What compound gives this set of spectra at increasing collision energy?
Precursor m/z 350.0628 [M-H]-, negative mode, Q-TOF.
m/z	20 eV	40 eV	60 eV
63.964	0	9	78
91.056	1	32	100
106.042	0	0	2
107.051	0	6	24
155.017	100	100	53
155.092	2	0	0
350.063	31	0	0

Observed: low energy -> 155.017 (C7H7O2S-) base peak; high energy -> 91.056 (C7H7-) base peak.
{"fragments": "155.017 C7H7O2S-; 91.056 C7H7-; 63.964 O2S-", "formula": "C17H18ClNO3S", "smiles": "Cc1ccc(S(=O)(=O)CCC(=O)Nc2cccc(Cl)c2C)cc1"}
